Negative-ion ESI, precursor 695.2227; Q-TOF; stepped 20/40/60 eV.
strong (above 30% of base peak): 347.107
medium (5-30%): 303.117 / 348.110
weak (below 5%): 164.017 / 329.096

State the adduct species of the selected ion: [2M-H]-
Based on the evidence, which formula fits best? C17H20N2O4S
Note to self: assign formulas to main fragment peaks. 347.107 C17H19N2O4S-; 329.096 C17H17N2O3S-
Which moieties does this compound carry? carboxylic acid; amide; lactam; thioether; benzene ring; piperidine
Canonical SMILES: O=C(O)CCC1CCCCN1C(=O)c1ccc2c(c1)NC(=O)CS2
